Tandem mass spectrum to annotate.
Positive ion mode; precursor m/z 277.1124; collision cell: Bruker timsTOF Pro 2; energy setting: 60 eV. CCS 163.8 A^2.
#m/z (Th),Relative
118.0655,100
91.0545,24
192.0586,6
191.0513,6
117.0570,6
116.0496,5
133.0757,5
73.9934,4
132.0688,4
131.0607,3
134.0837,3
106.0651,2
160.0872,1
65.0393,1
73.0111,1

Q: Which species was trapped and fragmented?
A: [M+H]+
Q: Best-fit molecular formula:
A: C13H16N4OS
Q: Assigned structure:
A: CCC(Sc1nnc(-c2ccc(C)cc2)[nH]1)C(N)=O
Q: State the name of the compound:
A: 2-{[5-(4-methylphenyl)-4H-1,2,4-triazol-3-yl]sulfanyl}butanamide
